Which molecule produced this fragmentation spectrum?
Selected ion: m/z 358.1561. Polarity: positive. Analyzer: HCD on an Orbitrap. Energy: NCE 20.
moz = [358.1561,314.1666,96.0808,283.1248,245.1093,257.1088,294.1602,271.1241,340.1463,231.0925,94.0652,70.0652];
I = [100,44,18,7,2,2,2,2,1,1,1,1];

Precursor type [M+H]+; M(neutral) = 358.1561 - 1.0073 = 357.1488 Da.
Formula: C19H20FN3O3, -0.1 ppm, RDBE 11 (one of 36 candidates at 5 ppm).
Diagnostic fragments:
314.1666 C18H21FN3O+, loss of carbon dioxide (CO2)
283.1248 C17H16FN2O+, loss of C2H5NO2
96.0808 C6H10N+, loss of C13H11FN2O3
Observed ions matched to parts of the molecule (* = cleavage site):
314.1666 *c1cn(C2CC2)c2cc(N3CC4CC3CN4C)c(F)cc2c1=O
96.0808 *CC1CC(*)CN1C
Which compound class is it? Quinolines and derivatives / Quinoline carboxylic acids
Identified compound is Danofloxacin; C19H20FN3O3; CN1CC2CC1CN2c1cc2c(cc1F)c(=O)c(C(=O)O)cn2C1CC1
